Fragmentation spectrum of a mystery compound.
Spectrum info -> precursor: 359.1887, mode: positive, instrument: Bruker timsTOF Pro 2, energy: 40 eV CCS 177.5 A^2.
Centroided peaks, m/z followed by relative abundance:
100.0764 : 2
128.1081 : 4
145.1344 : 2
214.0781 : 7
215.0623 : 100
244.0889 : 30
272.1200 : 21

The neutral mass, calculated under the [M+H]+ assumption, is 359.1887 - 1.0073 = 358.1814 Da.
Elemental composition C19H23FN4O2 (+2.6 ppm, RDBE 10), picked from 59 formulas within 10 ppm.
Product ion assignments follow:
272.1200 C15H15FN3O+, loss of morpholine (C4H9NO)
244.0889 C13H11FN3O+, loss of C6H13NO
215.0623 C12H8FN2O+, loss of C7H16N2O
214.0781 C12H9FN3+, loss of C7H15NO2
128.1081 C7H14NO+, loss of C12H10FN3O
Structural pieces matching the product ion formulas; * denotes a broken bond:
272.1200 *CCCNC(=O)c1cccnc1Nc1cccc(F)c1
244.0889 *CNC(=O)c1cccnc1Nc1cccc(F)c1
215.0623 *C(=O)c1cccnc1Nc1cccc(F)c1
128.1081 *CCCN1CCOCC1
It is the C19H23FN4O2 compound drawn as O=C(NCCCN1CCOCC1)c1cccnc1Nc1cccc(F)c1.
